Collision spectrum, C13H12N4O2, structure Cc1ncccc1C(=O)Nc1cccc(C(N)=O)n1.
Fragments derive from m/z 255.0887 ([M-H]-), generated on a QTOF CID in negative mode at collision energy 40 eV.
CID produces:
# mz	Rel. Int.	label
91.033	5
92.051	100	C6H6N-
93.045	23	C5H5N2-
117.045	4	C7H5N2-
119.025	28	C6H3N2O-
212.084	27	C12H10N3O-
